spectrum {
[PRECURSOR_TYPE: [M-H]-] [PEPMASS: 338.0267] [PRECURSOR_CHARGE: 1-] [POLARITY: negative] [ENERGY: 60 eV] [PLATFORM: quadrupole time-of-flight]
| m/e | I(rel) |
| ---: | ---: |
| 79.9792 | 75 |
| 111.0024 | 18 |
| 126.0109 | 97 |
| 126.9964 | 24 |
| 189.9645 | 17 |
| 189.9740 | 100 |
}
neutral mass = 339.0332
precursor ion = C15H13ClNO4S-
fragments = 189.9740 C6H5ClNO2S-; 111.0024 C6H4Cl-; 79.9792 H2NO2S-
formula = C15H14ClNO4S
rdbe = 9
groups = carboxylic acid, sulfonamide, benzene ring, aryl chloride
smiles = O=C(O)Cc1ccccc1CNS(=O)(=O)c1ccc(Cl)cc1
